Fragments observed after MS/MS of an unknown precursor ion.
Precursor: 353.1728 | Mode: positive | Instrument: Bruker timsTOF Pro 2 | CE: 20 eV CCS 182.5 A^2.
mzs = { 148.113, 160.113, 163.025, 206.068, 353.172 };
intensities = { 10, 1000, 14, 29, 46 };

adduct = [M+H]+
neutral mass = 352.1648
precursor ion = C18H21N6O2+
fragments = 160.113 C11H14N+
formula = C18H20N6O2
rdbe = 12
groups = amide; aniline nitrogen; benzene ring; pyrrolidine; pyrazole; pyrimidine
smiles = n1c[nH]c(=O)c2[nH]nc(C(=O)N(C)Cc3ccccc3N3CCCC3)c12
